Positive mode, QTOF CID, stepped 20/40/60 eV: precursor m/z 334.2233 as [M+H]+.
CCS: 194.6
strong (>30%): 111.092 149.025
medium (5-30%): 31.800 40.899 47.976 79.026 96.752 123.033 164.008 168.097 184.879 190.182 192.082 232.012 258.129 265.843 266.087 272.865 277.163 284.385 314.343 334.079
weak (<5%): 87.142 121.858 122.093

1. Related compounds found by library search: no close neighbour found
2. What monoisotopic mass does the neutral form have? 333.2165
3. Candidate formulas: C12H28ClN9 (+1.2 ppm), C17H27N5O2 (-1.4 ppm), C16H31NO6 (+2.7 ppm), C14H28FN5O3 (-4.8 ppm); 10 CHNOPSFCl formulas within 10 ppm
4. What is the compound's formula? C17H27N5O2
5. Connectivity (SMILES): CCC(NC(=O)NC1CC(=O)N(C2CC2)C1)c1c(C)nn(C)c1C
